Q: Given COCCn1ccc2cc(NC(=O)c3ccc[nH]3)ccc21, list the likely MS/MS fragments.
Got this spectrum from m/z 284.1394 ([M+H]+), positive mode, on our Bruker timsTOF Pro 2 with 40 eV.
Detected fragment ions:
strong (>30%): 132.0686 159.0921
medium (5-30%): 68.0493 94.0291 115.0544 117.0578 130.0650 131.0605 132.0815 142.0653 143.0719 144.0693 158.0839 189.1027 191.1186
weak (<5%): 157.0764
CCS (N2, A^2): 170.5
